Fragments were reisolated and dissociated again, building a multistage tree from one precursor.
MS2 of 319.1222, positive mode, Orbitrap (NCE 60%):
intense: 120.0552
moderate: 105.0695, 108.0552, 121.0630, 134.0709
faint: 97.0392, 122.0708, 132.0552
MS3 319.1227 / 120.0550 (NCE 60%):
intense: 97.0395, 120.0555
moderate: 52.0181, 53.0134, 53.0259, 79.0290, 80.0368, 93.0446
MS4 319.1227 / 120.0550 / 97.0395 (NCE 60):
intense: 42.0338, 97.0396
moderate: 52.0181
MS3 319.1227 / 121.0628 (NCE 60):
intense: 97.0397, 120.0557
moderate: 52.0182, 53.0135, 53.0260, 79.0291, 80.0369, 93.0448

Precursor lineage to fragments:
C15H19N4O2S+, minus C9H13NO2S gives C6H6N3+
C15H19N4O2S+, minus C9H12NO2S gives C6H7N3+
ADDUCT	[M+H]+
FORMULA	C15H18N4O2S
SMILES	c1(C)ccc(C)cc1S(=O)(=O)N1CC(Nc2ncccn2)C1
